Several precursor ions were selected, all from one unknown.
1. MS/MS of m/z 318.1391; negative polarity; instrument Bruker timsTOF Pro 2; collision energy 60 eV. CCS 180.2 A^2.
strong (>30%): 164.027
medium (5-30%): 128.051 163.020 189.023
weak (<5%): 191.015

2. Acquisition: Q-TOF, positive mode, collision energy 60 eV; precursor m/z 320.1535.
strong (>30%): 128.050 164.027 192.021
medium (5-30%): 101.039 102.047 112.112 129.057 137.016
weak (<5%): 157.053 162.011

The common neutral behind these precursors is 319.1464 from 318.1391 as [M-H]-; 319.1462 from 320.1535 as [M+H]+.
Question: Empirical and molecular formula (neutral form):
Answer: C17H22ClN3O
Question: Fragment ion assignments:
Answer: from the [M-H]- precursor, 189.023 C10H6ClN2-; 164.027 C9H7ClN-; 128.051 C9H6N-
Question: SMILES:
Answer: Cc1[nH]c2ccc(Cl)cc2c1C(=O)NCC1(C)CCCNC1
